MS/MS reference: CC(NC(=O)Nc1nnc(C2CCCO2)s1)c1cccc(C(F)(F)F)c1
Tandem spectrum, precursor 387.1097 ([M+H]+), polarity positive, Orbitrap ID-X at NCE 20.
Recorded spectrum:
(154.043 33); (172.054 999); (173.057 28); (198.033 56); (215.060 228); (387.110 157)
